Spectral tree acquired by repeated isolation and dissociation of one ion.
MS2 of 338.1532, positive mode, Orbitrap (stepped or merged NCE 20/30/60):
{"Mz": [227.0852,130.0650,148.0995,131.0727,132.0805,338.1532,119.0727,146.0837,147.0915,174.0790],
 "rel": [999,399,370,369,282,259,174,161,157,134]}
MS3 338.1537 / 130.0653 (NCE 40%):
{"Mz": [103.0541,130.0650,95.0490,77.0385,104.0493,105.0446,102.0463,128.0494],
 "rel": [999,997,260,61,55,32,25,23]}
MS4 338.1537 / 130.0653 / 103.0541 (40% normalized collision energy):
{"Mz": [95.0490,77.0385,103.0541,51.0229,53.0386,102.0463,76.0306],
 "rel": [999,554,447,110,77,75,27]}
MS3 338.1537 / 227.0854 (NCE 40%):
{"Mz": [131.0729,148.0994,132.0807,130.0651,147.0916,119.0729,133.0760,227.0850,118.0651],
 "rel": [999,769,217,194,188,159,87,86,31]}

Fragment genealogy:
C16H24N3O3S+, minus C7H16N2O3S gives C9H8N+, minus CHN gives C8H7+
C16H24N3O3S+, minus C6H9NO gives C10H15N2O2S+
ADDUCT	[M+H]+
FORMULA	C16H23N3O3S
SMILES	C1(CNC(=O)N2CCc3c(cccc3NS(C)(=O)=O)C2)CCC1
